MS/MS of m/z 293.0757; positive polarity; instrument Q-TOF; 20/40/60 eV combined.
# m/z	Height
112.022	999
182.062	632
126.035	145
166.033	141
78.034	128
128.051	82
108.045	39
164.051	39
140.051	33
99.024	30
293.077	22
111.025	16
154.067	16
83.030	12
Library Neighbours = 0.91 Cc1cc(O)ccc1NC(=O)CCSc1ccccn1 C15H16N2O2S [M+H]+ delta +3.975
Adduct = [M+H]+
Formula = C14H13FN2O2S
Fragments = 182.062 C9H9FNO2+; 128.051 C6H7FNO+; 126.035 C6H5FNO+; 112.022 C5H6NS+; 78.034 C5H4N+
Smiles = O=C(CCSc1ccccn1)Nc1ccc(O)cc1F
